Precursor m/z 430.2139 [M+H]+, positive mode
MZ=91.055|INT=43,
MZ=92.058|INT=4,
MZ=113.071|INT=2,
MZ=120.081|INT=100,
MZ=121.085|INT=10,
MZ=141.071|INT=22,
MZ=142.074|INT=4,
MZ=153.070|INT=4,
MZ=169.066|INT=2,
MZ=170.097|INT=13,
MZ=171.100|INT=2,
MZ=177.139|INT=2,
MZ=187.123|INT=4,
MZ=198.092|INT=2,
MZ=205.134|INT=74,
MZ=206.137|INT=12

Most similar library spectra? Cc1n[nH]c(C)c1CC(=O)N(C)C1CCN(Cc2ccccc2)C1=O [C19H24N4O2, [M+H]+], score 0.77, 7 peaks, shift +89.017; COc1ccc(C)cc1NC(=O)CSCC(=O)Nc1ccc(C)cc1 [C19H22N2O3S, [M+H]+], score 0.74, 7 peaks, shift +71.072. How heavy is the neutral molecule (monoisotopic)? 429.2052. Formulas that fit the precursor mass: C14H30F2N7O4P (+0.3 ppm), C26H27N3O3 (+3.2 ppm), C15H33ClFN7O2S (-5.3 ppm), C15H30ClF6N5 (-6.5 ppm); 112 CHNOPSFCl formulas within 10 ppm. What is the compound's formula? C26H27N3O3. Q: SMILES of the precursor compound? CN(C(=O)CNC(=O)Cc1cccc2ccccc12)C1CCN(Cc2ccccc2)C1=O. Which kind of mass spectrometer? Bruker timsTOF Pro 2. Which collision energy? 40 eV. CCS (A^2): 203.5.
